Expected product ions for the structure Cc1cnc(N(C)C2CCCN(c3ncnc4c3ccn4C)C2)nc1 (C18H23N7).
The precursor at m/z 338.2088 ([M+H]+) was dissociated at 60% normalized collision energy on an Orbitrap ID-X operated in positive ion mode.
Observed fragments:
above 30% of base peak: 161.0820,187.0976,215.1290
5-30%: 132.0554,173.0820
below 5%: 56.0494,67.0541,109.0759,148.0867,149.0821,150.0657,186.0896,200.1054
